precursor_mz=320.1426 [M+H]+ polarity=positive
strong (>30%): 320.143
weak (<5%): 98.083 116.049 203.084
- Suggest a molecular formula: C16H21N3O2S
- What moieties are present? tertiary amine, nitrile, sulfonamide, benzene ring
- What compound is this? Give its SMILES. N#Cc1cccc(CN2CCCN(S(=O)(=O)C3CC3)CC2)c1
- Record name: 3-{[4-(cyclopropanesulfonyl)-1,4-diazepan-1-yl]methyl}benzonitrile
- Instrument: Orbitrap ID-X
- CE: 20% (normalized)
